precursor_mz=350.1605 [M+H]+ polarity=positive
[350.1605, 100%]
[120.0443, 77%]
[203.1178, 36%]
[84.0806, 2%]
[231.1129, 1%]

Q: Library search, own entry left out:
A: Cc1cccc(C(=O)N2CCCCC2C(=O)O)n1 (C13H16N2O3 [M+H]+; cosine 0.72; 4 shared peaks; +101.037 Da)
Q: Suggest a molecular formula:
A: C19H19N5O2
Q: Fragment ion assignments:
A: 203.1178 C12H15N2O+, 120.0443 C7H6NO+
Q: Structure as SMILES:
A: Cc1ccc(C(=O)N2CCCCC2c2nc(-c3cccnc3)no2)cn1
Q: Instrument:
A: Orbitrap ID-X
Q: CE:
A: NCE 20%
